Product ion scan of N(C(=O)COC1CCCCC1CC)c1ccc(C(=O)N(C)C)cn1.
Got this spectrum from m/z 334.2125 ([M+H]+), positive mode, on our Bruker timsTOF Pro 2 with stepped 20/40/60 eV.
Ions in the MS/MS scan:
mass/charge | I(rel)
:--- | :---
121.0404 | 10
135.0561 | 9
163.0511 | 8
166.0982 | 15
178.0986 | 10
206.0932 | 57
224.1042 | 100
334.2135 | 27
Ion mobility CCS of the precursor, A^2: 189.9
